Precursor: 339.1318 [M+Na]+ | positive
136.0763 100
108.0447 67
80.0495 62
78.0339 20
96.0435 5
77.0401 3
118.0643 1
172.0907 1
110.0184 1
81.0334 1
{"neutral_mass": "316.1423", "formula": "C17H20N2O4", "fragments": "136.0763 C8H10NO+; 108.0447 C6H6NO+; 80.0495 C5H6N+", "rdbe": "9", "groups": "ester; pyridine", "smiles": "O=C(OCCCn1ccccc1=O)c1noc2c1CCCCC2", "instrument": "Bruker timsTOF Pro 2", "collision_energy": "60 eV", "ccs": "180.7"}
